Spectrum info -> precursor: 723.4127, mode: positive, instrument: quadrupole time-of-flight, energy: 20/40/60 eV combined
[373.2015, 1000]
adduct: [2M+Na]+
formula: C21H26N4O
groups: amide, nitrile, benzene ring, pyrrolidine, pyrazole
smiles: C1CC(C(C#N)c2ccccc2)N(C(=O)C(C)c2c(C)nn(C)c2C)C1
name: 2-phenyl-2-{1-[2-(1,3,5-trimethyl-1H-pyrazol-4-yl)propanoyl]pyrrolidin-2-yl}acetonitrile
